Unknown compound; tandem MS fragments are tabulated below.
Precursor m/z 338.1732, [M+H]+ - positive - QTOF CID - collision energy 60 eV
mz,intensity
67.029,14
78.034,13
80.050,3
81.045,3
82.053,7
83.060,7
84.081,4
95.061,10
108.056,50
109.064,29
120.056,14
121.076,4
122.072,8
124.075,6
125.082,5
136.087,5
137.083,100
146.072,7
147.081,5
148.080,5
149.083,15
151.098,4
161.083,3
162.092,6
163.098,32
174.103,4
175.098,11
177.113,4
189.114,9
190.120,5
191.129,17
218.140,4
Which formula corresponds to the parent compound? C17H19N7O. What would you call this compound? 4-methyl-6-{4-[3-(pyridin-2-yl)-1,2,4-oxadiazol-5-yl]piperidin-1-yl}pyrimidin-2-amine. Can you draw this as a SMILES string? Cc1cc(N2CCC(c3nc(-c4ccccn4)no3)CC2)nc(N)n1.
